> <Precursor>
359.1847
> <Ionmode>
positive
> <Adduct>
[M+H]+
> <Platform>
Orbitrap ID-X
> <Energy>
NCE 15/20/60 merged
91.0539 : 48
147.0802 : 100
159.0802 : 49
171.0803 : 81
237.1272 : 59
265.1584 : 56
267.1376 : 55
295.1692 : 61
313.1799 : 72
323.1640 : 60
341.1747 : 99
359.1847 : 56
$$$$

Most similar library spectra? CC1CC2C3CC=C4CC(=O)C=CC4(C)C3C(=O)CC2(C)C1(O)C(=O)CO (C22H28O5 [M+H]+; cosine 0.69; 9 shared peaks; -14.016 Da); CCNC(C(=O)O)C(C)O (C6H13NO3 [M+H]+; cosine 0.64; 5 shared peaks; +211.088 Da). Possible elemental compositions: C16H27ClN4O3 (+0.7 ppm), C21H26O5 (-1.7 ppm), C15H32Cl2N2O3 (-4.4 ppm); 30 CHNOPSFCl formulas within 5 ppm. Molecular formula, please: C21H26O5. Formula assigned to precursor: C21H27O5+. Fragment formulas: 341.1747 C21H25O4+, 171.0803 C12H11O+, 147.0802 C10H11O+. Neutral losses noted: H2O (water) to 341.1747. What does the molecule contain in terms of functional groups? ketone, alcohol, steroid-type tetracycle. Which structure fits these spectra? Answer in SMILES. C1(=O)CC2(C)C(CCC2(O)C(=O)CO)C2CCC3=CC(=O)C=CC3(C)C12. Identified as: prednisone.
